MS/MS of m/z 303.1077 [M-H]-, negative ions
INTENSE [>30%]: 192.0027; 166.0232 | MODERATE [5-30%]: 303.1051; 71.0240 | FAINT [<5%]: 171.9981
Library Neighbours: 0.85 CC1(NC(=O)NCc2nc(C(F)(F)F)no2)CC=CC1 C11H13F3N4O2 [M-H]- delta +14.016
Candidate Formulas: C12H15F3N4O2 (+0.9 ppm), C10H12N10O2 (+1.7 ppm), C14H24O3S2 (-5.6 ppm), C12H20F4O2S (+9.7 ppm); 43 CHNOPSFCl formulas within 10 ppm
Formula: C12H15F3N4O2
Fragments: 192.0027 C5HF3N3O2-, 166.0232 C4H3F3N3O-, 71.0240 C2H3N2O-
Smiles: O=C(NCc1nc(C(F)(F)F)no1)NC1CCC=CCC1
Instrument: Bruker timsTOF Pro 2
Collision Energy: 20 eV
Ccs: 180.3
